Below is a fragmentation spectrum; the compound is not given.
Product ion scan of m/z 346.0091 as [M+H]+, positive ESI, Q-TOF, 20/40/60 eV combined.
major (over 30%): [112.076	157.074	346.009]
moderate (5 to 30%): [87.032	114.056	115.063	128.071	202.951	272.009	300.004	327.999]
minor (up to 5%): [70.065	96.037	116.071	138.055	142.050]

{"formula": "C13H13BrFNO4", "smiles": "O=C(O)C1CCN(C(=O)COc2ccc(Br)cc2F)C1", "name": "1-[2-(4-bromo-2-fluorophenoxy)acetyl]pyrrolidine-3-carboxylic acid"}
